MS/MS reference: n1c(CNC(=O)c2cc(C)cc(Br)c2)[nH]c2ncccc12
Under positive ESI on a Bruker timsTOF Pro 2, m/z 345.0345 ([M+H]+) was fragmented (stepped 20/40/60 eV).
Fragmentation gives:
Big peaks (> 30 %):
345.0352, 196.9602, 168.9650, 132.0560
Mid-size peaks (5–30 %):
105.0453, 103.0299, 90.0469, 89.0391, 78.0350
Small peaks (≤ 5 %):
327.0243, 148.0749, 147.0664
